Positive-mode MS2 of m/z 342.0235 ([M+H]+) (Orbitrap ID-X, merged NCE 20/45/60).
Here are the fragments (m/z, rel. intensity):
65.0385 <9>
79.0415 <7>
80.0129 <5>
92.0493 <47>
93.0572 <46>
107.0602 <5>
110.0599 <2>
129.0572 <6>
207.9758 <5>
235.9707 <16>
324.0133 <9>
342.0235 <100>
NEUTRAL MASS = 341.0164
FORMULA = C16H12BrN3O
FRAGMENTS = 324.0133 C16H11BrN3+; 93.0572 C6H7N+; 92.0493 C6H6N+; 80.0129 C4H2NO+; 79.0415 C5H5N+
SMILES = O=c1ccc(-c2cccc(Br)c2)nn1Cc1cccnc1
